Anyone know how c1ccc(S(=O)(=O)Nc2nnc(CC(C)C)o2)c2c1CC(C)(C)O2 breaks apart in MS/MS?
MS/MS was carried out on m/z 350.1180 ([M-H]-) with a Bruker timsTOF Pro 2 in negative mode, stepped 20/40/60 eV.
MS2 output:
Intense [30-100%]: 147.082 [C10H11O-] 251.050 350.118 [C16H20N3O4S-]
Moderate [5-30%]: 211.044 [C10H11O3S-]
Faint [0-5%]: 89.040 [C7H5-] 139.075
Ion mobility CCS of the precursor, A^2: 183.5
